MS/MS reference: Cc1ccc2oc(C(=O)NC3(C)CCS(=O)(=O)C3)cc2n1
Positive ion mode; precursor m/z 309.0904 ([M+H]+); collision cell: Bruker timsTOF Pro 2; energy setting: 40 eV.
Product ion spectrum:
| m/z | rel. int. | ion |
|---|---|---|
| 104.0503 | 5 | C7H6N+ |
| 106.0656 | 5 | C7H8N+ |
| 134.0606 | 36 | C8H8NO+ |
| 148.0760 | 14 |  |
| 160.0397 | 18 | C9H6NO2+ |
| 177.0664 | 100 | C9H9N2O2+ |
| 189.1027 | 23 | C11H13N2O+ |
| 309.0912 | 11 | C14H17N2O4S+ |
CCS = 176.4
